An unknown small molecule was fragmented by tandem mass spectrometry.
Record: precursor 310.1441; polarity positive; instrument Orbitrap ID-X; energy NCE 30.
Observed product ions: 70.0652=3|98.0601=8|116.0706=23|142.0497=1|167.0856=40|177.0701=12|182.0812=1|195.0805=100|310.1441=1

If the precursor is [M+H]+, then M = 310.1441 - 1.0073 = 309.1368 Da.
Neutral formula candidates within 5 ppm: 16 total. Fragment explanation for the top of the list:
C10H21FN5O3P +0.7 ppm, 100%
C19H19NO3 +1.1 ppm, 100%
C9H17F2N7O3 +2.4 ppm, 94%
C13H20N5O2P +4.4 ppm, 99%
Rather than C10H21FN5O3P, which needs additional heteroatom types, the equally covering C19H19NO3 is selected (+1.1 ppm, RDBE 11).
Key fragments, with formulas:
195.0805 C14H11O+, loss of C5H9NO2
177.0701 C14H9+, loss of C5H11NO3
167.0856 C13H11+, loss of C6H9NO3
116.0706 C5H10NO2+, loss of C14H10O
98.0601 C5H8NO+, loss of C14H12O2
Annotated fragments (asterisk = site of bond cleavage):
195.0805 *C(=O)C1CC1c1ccc2ccccc2c1
167.0856 *C1CC1c1ccc2ccccc2c1
116.0706 *N1CCC(C(=O)O)C1
Annotation: O=C(O)C1CCN(C(=O)C2CC2c2ccc3ccccc3c2)C1, C19H19NO3
